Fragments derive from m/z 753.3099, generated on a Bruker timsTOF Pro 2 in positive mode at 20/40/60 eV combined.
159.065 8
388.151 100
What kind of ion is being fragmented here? [2M+Na]+
Proposed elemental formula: C18H19N7O2
Rings/DBs: 13
